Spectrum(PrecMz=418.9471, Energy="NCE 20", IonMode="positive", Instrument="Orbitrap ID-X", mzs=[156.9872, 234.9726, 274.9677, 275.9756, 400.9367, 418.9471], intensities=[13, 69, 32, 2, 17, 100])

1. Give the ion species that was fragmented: [M+H]+
2. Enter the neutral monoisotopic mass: 417.9404
3. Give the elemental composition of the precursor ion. C14H13ClIN2OS+
4. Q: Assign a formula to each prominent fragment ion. 400.9367 C14H11ClIN2S+, 274.9677 C8H8IN2O+, 234.9726 C6H8IN2+, 156.9872 C7H6ClS+
5. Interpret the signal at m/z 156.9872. C7H6ClS+
6. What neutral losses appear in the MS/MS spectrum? H2O (water) to 400.9367
7. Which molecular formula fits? C14H12ClIN2OS
8. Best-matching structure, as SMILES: Cc1cc(I)cnc1NC(=O)CSc1ccc(Cl)cc1
